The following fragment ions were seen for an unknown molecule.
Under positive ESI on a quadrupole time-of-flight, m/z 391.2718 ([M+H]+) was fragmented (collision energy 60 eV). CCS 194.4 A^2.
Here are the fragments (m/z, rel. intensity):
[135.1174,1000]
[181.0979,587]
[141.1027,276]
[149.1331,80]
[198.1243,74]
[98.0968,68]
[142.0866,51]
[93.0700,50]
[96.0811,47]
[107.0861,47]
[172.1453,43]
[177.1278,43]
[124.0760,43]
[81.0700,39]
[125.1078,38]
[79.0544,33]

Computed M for [M+H]+: 391.2718 - 1.0073 = 390.2645
10 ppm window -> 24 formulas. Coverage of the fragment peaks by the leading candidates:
C18H35FN4O4 +0.7 ppm, 75%
C21H34N4O3 +3.7 ppm, 100%
C15H35N8O2P +6.3 ppm, 100%
C14H31FN10O2 +7.6 ppm, 100%
C23H35FN2O2 -9.6 ppm, 95%
Result: C21H34N4O3 (+3.7 ppm, RDBE 7). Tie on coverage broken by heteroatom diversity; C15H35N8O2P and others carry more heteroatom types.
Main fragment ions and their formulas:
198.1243 C9H16N3O2+, loss of C12H19NO
181.0979 C9H13N2O2+, loss of C12H22N2O
149.1331 C11H17+, loss of C10H18N4O3
141.1027 C7H13N2O+, loss of C14H22N2O2
135.1174 C10H15+, loss of C11H20N4O3
Substructures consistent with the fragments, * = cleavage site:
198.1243 *CC(=O)NCC1CCCN(C(N)=O)C1
181.0979 *CC(=O)NCC1CCCN(C(*)=O)C1
149.1331 *CC12CC3CC(CC(C3)C1)C2
141.1027 *CC1CCCN(C(N)=O)C1
These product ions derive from NC(=O)N1CCCC(CNC(=O)CNC(=O)CC23CC4CC(CC(C4)C2)C3)C1, molecular formula C21H34N4O3.
